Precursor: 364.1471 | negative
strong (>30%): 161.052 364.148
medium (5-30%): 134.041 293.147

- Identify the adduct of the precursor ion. [M-H]-
- Exact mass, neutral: 365.1540
- Neutral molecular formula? C21H20FN3O2
- Which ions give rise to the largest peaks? 161.052 C9H6FN2-
- Propose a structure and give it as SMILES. CCc1ccc(CCNC(=O)C(=O)Nc2cnc3c(F)cccc3c2)cc1
- MS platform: Bruker timsTOF Pro 2
- Which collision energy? 20/40/60 eV combined
- Collision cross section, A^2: 197.7
